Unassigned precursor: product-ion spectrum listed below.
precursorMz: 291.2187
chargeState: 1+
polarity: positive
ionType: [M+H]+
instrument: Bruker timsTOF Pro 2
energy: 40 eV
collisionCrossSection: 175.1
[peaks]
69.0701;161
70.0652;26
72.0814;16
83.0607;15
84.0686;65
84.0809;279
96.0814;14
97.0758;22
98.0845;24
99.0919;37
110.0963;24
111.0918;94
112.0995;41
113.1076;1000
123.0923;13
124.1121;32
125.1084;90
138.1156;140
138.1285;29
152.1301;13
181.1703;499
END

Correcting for [M+H]+, the parent compound comes out at 291.2187 - 1.0073 = 290.2114 Da.
10 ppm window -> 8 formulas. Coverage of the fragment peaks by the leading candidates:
C13H27FN4O2 -1.3 ppm, 100%
C16H26N4O +2.6 ppm, 100%
C14H31N2O2P -3.1 ppm, 100%
C13H30N4OS -9.0 ppm, 100%
Fragment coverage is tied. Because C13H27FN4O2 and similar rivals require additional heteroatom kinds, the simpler C16H26N4O is chosen (+2.6 ppm; RDBE 6).
Fragments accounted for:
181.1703 C11H21N2+, loss of C5H6N2O
138.1156 C8H14N2+, loss of C8H13N2O
125.1084 C7H13N2+, loss of C9H14N2O
113.1076 C6H13N2+, loss of C10H14N2O
111.0918 C6H11N2+, loss of C10H16N2O
84.0809 C5H10N+, loss of C11H17N3O
69.0701 C5H9+, loss of C11H18N4O; prenyl cation
Possible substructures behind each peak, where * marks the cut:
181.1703 *C(C)N1CCN(CC=C(C)C)CC1
125.1084 *CN1CCN(C(*)C)CC1
113.1076 *C(C)N1CCN(*)CC1
111.0918 *C(C)N1CCN(*)CC1
Record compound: 1-[1-(3-cyclopropyl-1,2,4-oxadiazol-5-yl)ethyl]-4-(3-methylbut-2-en-1-yl)piperazine [C16H26N4O] CC(C)=CCN1CCN(C(C)c2nc(C3CC3)no2)CC1
